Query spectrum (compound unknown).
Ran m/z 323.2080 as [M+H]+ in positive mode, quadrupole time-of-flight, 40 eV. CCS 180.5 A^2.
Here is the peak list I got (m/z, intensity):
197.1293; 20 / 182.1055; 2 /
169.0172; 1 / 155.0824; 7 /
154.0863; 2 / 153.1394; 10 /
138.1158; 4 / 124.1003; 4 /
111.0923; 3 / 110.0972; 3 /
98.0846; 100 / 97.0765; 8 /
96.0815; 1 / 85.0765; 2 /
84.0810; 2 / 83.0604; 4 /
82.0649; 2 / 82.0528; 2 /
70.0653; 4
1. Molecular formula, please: C16H26N4O3
2. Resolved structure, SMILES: CC1CC(N2CCN(Cc3noc(C(C)(C)C)n3)CC2)C(=O)O1
